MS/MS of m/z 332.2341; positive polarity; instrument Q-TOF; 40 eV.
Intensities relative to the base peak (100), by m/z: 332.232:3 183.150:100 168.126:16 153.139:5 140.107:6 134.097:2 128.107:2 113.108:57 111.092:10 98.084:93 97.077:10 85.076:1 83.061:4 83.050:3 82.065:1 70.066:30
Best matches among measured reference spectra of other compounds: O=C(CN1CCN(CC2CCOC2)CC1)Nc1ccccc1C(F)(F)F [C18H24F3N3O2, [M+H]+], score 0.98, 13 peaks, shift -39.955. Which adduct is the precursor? [M+H]+. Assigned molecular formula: C19H29N3O2. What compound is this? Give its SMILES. Cc1cccc(C)c1NC(=O)CN1CCN(CC2CCOC2)CC1.
